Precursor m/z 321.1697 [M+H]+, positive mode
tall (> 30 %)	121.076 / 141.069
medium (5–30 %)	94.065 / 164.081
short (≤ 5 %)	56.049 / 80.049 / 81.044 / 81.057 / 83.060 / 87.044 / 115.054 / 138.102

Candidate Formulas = C13H25ClN4O3 (+2.8 ppm), C19H20N4O (-4.0 ppm), C11H22ClFN8 (-4.9 ppm), C11H21FN6O4 (+5.0 ppm); 17 CHNOPSFCl formulas within 5 ppm
Formula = C19H20N4O
Smiles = O=C(NCc1cccc2ccccc12)NC1CCn2nccc2C1
Instrument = Orbitrap ID-X
Collision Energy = NCE 60%
